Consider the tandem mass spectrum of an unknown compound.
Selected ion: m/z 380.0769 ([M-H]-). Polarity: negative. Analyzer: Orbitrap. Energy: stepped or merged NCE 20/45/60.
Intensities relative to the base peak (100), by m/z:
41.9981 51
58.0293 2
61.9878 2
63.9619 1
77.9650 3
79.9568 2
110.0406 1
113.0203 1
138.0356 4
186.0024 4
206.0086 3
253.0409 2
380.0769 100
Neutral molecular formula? C18H17F2NO4S
SMILES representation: O=C(CC1OCCc2ccccc21)NS(=O)(=O)Cc1cccc(F)c1F
